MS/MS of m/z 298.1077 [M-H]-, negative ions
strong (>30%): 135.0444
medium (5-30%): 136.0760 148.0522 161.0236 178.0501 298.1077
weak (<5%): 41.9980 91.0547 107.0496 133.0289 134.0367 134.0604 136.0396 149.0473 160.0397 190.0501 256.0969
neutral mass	299.1158
formula	C17H17NO4
name	n-trans-caffeoyltyramine
smiles	C(Cc1ccc(O)cc1)NC(=O)C=Cc1ccc(O)c(O)c1
reported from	Lycium chinense, Limoniastrum guyonianum, among others
instrument	Orbitrap ID-X
collision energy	NCE 45%
